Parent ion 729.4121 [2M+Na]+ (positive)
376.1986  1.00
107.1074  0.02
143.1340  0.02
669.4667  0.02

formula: C21H27N3O2
instrument: Bruker timsTOF Pro 2
collision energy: 20/40/60 eV combined
ccs: 278.1
